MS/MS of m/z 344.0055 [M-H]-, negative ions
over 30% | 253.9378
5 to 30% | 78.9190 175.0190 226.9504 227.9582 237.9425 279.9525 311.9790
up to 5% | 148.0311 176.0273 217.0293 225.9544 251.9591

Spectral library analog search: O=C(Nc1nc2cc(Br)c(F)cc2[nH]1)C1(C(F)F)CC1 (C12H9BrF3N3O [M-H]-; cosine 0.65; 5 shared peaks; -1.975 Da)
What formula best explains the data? C12H13BrFN3O3
Suggested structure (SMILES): COCC(OC)C(=O)Nc1nc2cc(Br)c(F)cc2[nH]1
MS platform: Bruker timsTOF Pro 2
Collision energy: 40 eV
CCS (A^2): 170.0
